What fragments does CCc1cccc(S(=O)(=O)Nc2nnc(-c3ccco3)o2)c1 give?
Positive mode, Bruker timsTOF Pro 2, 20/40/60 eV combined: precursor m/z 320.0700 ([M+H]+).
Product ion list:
abundant, over 30% at m/z 105.0706 [C8H9+], 169.0324 [C8H9O2S+], 320.0707 [C14H14N3O4S+].
less abundant, 5 to 30% at m/z 77.0394 [C6H5+], 79.0551 [C6H7+], 103.0550 [C8H7+], 151.0384.
low abundance, up to 5% at m/z 133.0768.
CCS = 172.6
